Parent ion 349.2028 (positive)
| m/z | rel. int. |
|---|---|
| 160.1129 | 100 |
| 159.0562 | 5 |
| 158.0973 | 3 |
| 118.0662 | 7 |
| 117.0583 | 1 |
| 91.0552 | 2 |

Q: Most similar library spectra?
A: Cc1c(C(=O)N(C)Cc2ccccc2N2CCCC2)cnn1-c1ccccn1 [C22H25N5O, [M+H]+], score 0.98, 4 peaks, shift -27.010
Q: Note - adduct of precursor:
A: [M+H]+
Q: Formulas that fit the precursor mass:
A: C13H26ClFN8 (+0.6 ppm), C21H24N4O (+1.5 ppm), C18H34ClO2P (-8.5 ppm); 35 CHNOPSFCl formulas within 10 ppm
Q: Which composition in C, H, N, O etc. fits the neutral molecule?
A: C21H24N4O
Q: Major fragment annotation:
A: 160.1129 C11H14N+, 159.0562 C9H7N2O+, 118.0662 C8H8N+
Q: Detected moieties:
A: amide, aniline nitrogen, benzene ring, pyridine, pyrrolidine, imidazole
Q: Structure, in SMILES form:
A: Cc1ccn2cc(C(=O)N(C)Cc3ccccc3N3CCCC3)nc2c1
Q: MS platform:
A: Bruker timsTOF Pro 2
Q: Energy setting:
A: 40 eV
Q: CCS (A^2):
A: 186.9
